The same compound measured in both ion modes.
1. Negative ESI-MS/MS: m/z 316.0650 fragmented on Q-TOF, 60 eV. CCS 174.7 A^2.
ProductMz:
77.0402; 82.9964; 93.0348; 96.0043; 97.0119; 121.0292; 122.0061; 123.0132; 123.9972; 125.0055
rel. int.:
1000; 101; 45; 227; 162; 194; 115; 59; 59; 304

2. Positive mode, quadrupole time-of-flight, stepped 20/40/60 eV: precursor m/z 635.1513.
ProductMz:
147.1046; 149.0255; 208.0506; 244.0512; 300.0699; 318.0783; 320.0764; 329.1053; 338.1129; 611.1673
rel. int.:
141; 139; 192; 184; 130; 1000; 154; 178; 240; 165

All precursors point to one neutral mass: 317.0723 from 316.0650 as [M-H]-; 317.0720 from 635.1513 as [2M+H]+.
Formula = C16H15NO4S
Fragments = from the [M-H]- precursor, 125.0055 C6H5OS-, 121.0292 C7H5O2-, 97.0119 C5H5S-, 96.0043 C5H4S-, 77.0402 C6H5-
Smiles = O=C(O)c1cccc(C(=O)N2CCOC(c3ccsc3)C2)c1
